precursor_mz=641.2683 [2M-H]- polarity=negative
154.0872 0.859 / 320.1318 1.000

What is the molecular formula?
C17H20FNO4
What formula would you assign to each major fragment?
154.0872 C8H12NO2-
Compute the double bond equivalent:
8
Groups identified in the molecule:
carboxylic acid; amide; benzene ring; aryl fluoride
State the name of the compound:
rac-3-{[(3aR,6aS)-hexahydro-2H-cyclopenta[b]furan-3a-yl]formamido}-2-(4-fluorophenyl)propanoic acid
Translate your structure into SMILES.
O=C(O)C(CNC(=O)C12CCCC1OCC2)c1ccc(F)cc1
Instrument:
Bruker timsTOF Pro 2
Collision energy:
20/40/60 eV combined
CCS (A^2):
248.6
